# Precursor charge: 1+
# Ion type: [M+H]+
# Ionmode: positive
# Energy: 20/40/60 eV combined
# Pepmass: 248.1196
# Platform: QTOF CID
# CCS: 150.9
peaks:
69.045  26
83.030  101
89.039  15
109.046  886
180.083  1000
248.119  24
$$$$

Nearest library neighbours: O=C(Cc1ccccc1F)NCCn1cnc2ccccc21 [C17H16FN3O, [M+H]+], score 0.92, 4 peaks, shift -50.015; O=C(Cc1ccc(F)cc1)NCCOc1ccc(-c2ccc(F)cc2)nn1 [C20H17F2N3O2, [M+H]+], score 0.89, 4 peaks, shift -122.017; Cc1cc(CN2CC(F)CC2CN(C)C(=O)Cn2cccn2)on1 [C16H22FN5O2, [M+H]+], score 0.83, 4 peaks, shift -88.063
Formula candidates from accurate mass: C13H14FN3O (+0.9 ppm), C10H15F2N3O2 (-3.7 ppm), C12H19ClFNO (-6.5 ppm), C6H11F2N9 (+7.2 ppm); 12 CHNOPSFCl formulas within 10 ppm
What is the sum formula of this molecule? C13H14FN3O
Which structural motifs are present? amide, benzene ring, imidazole, aryl fluoride
Candidate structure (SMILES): O=C(Cc1ccccc1F)NCCn1ccnc1
